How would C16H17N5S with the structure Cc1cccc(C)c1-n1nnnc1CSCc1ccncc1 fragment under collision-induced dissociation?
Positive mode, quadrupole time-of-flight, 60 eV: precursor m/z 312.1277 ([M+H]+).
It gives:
77.039		7
79.042		6
80.050		100
91.055		4
92.050		5
93.058		44
103.055		4
104.050		7
106.066		25
117.058		4
120.081		4
124.022		50
131.064		3
138.038		5
145.077		9
146.084		6
